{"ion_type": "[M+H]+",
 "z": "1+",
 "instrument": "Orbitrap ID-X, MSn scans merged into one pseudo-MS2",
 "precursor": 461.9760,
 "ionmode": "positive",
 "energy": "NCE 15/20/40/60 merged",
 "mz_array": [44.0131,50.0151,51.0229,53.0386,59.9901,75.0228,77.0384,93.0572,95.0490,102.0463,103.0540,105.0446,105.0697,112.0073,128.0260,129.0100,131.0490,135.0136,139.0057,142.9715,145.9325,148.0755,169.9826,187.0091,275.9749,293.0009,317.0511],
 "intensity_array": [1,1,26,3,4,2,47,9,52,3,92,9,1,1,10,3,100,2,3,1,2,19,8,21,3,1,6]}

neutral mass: 460.9690
formula: C18H15Cl4N3OS
class: Cinnamic acids and derivatives / Cinnamic acid amides
smiles: O=C(C=Cc1ccccc1)NC(NC(=S)Nc1ccc(Cl)cc1)C(Cl)(Cl)Cl
